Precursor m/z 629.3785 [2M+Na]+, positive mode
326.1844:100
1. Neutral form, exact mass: 303.1947
2. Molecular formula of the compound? C17H25N3O2
3. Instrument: Bruker timsTOF Pro 2
4. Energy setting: 40 eV
5. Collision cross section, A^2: 246.0
